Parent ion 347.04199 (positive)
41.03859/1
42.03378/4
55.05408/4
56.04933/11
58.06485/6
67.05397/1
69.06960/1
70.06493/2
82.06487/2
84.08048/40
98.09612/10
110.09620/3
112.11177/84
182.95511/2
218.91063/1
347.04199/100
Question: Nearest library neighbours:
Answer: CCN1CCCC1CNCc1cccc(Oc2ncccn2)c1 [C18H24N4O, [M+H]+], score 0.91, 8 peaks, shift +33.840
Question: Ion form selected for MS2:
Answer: [M+H]+
Question: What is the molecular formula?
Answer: C13H19BrN2O2S
Question: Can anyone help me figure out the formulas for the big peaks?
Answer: 112.11177 C7H14N+; 98.09612 C6H12N+; 84.08048 C5H10N+; 58.06485 C3H8N+; 56.04933 C3H6N+
Question: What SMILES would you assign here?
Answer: CCN1CCCC1CNS(=O)(=O)c1ccc(Br)cc1
Question: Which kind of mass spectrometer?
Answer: Orbitrap ID-X, MSn scans merged into one pseudo-MS2
Question: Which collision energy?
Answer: stepped or merged NCE 20/40/45/60
